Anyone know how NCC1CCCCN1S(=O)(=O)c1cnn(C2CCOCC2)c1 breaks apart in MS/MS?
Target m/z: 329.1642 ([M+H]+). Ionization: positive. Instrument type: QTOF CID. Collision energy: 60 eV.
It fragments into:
>30%: [130.9918 [C3H3N2O2S+]]
5-30%: [84.0818 [C5H10N+], 121.0769 [C7H9N2+], 98.0971 [C6H12N+], 83.0501 [C5H7O+], 82.0663 [C5H8N+], 83.0254, 81.0460 [C4H5N2+], 94.0664 [C6H8N+], 95.0615 [C5H7N2+], 96.0816 [C6H10N+], 215.0496 [C8H11N2O3S+]]
CCS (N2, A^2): 185.1
